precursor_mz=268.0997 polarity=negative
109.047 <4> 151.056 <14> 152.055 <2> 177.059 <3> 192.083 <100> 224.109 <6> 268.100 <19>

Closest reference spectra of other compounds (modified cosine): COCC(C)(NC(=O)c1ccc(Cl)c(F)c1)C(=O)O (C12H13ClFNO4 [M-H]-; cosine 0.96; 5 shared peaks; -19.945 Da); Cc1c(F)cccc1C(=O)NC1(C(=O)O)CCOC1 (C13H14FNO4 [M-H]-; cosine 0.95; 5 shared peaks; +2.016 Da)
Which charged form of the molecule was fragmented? [M-H]-
Chemical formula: C13H16FNO4
Main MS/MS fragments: 224.109 C12H15FNO2-, 192.083 C11H11FNO-, 109.047 C7H6F-
What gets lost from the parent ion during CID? CO2 (carbon dioxide) to 224.109
What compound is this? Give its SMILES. COCC(C)(NC(=O)c1cc(C)cc(F)c1)C(=O)O
MS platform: Bruker timsTOF Pro 2
Which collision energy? 20 eV
Collision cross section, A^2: 164.7
